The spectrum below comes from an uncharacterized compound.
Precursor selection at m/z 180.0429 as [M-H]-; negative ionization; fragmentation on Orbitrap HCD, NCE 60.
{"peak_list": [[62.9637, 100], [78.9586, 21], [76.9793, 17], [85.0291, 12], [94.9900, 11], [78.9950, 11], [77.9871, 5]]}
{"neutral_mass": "181.0504", "precursor_ion": "C5H11NO4P-", "fragments": "85.0291 C4H5O2-; 78.9950 CH4O2P-; 78.9586 O3P-; 77.9871 CH3O2P-; 76.9793 CH2O2P-; 62.9637 O2P-", "formula": "C5H12NO4P", "rdbe": "1", "class": "Organic acids and derivatives > Carboxylic acids and derivatives > Amino acids, peptides, and analogues", "np_class": "Amino acids and Peptides / Small peptides / Aminoacids", "groups": "carboxylic acid, primary amine", "smiles": "CP(=O)(O)CCC(N)C(=O)O", "name": "Phosphinothricin"}
